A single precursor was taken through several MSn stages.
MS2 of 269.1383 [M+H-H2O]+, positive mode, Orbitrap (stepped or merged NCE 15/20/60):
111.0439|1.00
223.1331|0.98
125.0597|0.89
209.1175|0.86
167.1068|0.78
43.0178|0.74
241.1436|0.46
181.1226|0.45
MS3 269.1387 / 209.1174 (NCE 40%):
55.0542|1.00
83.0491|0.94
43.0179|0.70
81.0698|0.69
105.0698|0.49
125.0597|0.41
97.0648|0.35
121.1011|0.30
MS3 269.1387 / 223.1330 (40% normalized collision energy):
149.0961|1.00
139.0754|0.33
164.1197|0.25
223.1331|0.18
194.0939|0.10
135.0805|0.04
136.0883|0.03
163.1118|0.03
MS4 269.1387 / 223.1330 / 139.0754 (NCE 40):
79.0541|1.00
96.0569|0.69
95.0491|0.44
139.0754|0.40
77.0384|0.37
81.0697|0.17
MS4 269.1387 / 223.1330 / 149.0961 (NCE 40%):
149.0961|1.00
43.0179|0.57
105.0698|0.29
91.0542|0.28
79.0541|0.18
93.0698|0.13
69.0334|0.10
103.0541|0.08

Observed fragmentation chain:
C14H21O5+, minus C2H4O2 gives C12H17O3+
C14H21O5+, minus CH2O2 gives C13H19O3+, minus C5H8O gives C8H11O2+
C14H21O5+, minus CH2O2 gives C13H19O3+, minus C3H6O2 gives C10H13O+
formula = C14H22O6
class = Lipids and lipid-like molecules > Fatty Acyls > Fatty alcohols
smiles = CCC(C)(C(=O)CC1C(=O)OC(C)(O)C1C)C(=O)OC
name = methyl 2-ethyl-4-[(3R,4R,5S)-5-hydroxy-4,5-dimethyl-2-oxooxolan-3-yl]-2-methyl-3-oxobutanoate
